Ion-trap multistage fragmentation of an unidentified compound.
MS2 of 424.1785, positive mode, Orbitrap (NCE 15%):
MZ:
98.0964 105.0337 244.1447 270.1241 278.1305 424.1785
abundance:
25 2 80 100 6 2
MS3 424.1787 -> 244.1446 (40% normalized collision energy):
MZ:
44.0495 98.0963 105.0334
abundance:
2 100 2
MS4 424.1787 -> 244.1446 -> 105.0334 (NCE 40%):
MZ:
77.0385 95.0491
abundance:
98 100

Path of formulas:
C22H23FN5O3+ -(C8H5FN2O2)-> C14H18N3O+ -(C7H13N3)-> C7H5O+
1. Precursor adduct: [M+H]+
2. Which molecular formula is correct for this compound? C22H22FN5O3
3. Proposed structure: NC(=O)c1cc(NC(=O)N2CCCCCC2c2noc(-c3ccccc3)n2)ccc1F
